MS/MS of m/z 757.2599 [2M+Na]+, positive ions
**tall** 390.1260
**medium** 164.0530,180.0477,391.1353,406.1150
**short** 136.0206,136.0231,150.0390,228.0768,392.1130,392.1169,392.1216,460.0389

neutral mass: 367.1354
formula: C20H21N3O2S
rdbe: 12
name: N-(1-acetyl-2,3-dihydro-1H-indol-5-yl)-2-(3,4-dihydro-2H-1,4-benzothiazin-4-yl)acetamide
smiles: CC(=O)N1CCc2cc(NC(=O)CN3CCSc4ccccc43)ccc21
instrument: Bruker timsTOF Pro 2
collision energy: 60 eV
ccs: 265.6
